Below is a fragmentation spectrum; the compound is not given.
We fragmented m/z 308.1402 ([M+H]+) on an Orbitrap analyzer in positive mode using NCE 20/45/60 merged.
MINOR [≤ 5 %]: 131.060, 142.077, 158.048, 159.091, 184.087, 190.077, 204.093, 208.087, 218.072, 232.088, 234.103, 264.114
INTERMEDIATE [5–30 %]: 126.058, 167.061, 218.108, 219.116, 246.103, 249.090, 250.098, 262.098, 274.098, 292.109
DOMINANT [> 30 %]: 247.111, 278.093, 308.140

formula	C15H18FN3O3
smiles	N(c1cc(OC)c(OC)c(OC)c1)c1ncnc(CC)c1F
